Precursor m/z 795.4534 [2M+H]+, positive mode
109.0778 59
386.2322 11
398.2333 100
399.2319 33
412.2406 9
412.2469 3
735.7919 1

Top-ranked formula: C20H27N7O2. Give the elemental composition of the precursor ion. C40H55N14O4+. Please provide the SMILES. CCn1cc(CN2CCCN(C(=O)c3cnc4c(cnn4C)c3OC)CC2)cn1. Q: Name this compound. 1-[(1-ethyl-1H-pyrazol-4-yl)methyl]-4-{4-methoxy-1-methyl-1H-pyrazolo[3,4-b]pyridine-5-carbonyl}-1,4-diazepane. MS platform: Bruker timsTOF Pro 2. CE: 20/40/60 eV combined. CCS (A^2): 270.0.
